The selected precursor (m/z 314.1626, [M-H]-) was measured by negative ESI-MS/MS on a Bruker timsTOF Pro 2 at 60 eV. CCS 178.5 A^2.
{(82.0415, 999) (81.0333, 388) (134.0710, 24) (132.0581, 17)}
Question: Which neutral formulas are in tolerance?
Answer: C16H21N5O2 (+1.1 ppm), C10H23F2N5O4 (-6.1 ppm), C14H20F3N5 (+8.9 ppm), C16H26FNO2S (+9.7 ppm); 24 CHNOPSFCl formulas within 10 ppm
Question: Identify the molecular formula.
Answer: C16H21N5O2
Question: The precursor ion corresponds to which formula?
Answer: C16H20N5O2-
Question: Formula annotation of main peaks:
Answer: 82.0415 C3H4N3-
Question: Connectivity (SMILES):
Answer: CC(NC(=O)Nc1ccnn1CC1CCOC1)c1ccccn1
